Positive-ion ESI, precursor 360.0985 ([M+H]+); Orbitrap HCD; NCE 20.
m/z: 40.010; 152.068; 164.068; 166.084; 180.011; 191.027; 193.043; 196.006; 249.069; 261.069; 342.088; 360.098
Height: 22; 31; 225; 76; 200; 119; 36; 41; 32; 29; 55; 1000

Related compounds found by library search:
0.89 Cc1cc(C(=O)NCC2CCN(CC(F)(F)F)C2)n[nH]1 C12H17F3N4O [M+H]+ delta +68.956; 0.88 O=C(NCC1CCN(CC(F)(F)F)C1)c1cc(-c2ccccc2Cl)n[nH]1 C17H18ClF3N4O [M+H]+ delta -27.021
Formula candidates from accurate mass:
C15H16F3N3O2S (-0.9 ppm), C20H13N3O4 (+1.7 ppm), C21H9N7 (-2.0 ppm), C8H19ClF4N5O2P (+3.1 ppm), C11H19ClFN3O7 (+4.6 ppm); 56 CHNOPSFCl formulas within 5 ppm
Formula:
C15H16F3N3O2S
Structure, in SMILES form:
O=C(NCC1CCN(CC(F)(F)F)C1)c1csc(-c2ccoc2)n1
